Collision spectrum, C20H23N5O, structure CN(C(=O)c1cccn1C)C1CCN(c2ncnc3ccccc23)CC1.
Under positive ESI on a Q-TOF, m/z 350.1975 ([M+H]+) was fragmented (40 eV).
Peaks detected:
Ion m/z	Abund [%]
80.051	4
108.045	100
129.046	2
131.061	4
158.072	92
184.088	6
205.134	5
212.119	17
